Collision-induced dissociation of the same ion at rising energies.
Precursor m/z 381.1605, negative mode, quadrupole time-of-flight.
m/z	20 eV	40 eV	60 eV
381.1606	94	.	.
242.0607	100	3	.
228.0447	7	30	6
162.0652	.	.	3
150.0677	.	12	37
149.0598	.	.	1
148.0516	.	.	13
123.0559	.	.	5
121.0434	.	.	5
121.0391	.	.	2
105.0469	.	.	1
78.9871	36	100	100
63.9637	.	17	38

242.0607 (C9H12N3O3S-) rules the low-energy spectrum, and 78.9871 (CH3O2S-) rules the high-energy one.
- What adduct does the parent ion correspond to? [M-H]-
- Elemental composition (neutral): C17H26N4O4S
- Structure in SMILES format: CC1CCC(NC(=O)Cn2cnc3c(c2=O)CCN(S(C)(=O)=O)C3)CC1
- Compound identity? 2-{7-methanesulfonyl-4-oxo-3H,4H,5H,6H,7H,8H-pyrido[3,4-d]pyrimidin-3-yl}-N-(4-methylcyclohexyl)acetamide
